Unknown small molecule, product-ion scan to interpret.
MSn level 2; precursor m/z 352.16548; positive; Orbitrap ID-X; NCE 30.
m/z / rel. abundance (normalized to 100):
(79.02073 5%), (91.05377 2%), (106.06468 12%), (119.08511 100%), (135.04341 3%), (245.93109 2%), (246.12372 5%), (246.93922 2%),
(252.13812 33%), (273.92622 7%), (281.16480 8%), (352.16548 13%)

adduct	[M+H]+
formula	C20H21N3O3
groups	amide, imide, urea, benzene ring
smiles	c1cc(CC2NC(=O)NC2=O)ccc1NC(=O)C(C)(C)c1ccccc1
